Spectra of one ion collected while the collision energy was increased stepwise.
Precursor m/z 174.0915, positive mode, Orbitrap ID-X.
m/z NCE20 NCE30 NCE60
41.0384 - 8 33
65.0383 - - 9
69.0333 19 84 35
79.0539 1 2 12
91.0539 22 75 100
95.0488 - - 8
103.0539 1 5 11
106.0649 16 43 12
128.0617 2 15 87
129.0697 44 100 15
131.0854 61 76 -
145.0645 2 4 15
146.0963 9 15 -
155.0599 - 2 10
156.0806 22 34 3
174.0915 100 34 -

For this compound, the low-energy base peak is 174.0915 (C11H12NO+) and the high-energy base peak is 91.0539 (C7H7+).
Fragmented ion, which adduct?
[M+H-H2O]+
Assigned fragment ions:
156.0806 C11H10N+; 146.0963 C10H12N+; 145.0645 C10H9O+; 131.0854 C10H11+; 129.0697 C10H9+; 128.0617 C10H8+; 106.0649 C7H8N+; 103.0539 C8H7+
Candidate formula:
C11H13NO2
Output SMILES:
C1(c2ccccc2)NCCC1C(=O)O
